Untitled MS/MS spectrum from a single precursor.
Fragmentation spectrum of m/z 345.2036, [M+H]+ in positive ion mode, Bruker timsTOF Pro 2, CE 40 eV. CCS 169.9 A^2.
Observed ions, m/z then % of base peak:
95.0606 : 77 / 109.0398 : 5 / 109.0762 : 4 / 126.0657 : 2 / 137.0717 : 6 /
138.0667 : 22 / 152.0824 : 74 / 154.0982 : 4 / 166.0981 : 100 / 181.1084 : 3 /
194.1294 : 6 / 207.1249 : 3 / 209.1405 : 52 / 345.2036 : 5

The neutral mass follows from [M+H]+ as 345.2036 - 1.0073 = 344.1963 Da.
Taking C17H24N6O2 from the 37 candidates at 10 ppm (+0.7 ppm error, RDBE 9).
So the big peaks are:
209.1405 C10H17N4O+, loss of C7H8N2O
194.1294 C10H16N3O+, loss of C7H9N3O
166.0981 C8H12N3O+, loss of C9H13N3O
152.0824 C7H10N3O+, loss of C10H15N3O
138.0667 C6H8N3O+, loss of C11H17N3O
137.0717 C7H9N2O+, loss of C10H16N4O
95.0606 C5H7N2+, loss of C12H18N4O2
Output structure COc1ccnc(N2CCCN(C(=O)CCc3cnn(C)c3)CC2)n1, formula C17H24N6O2.
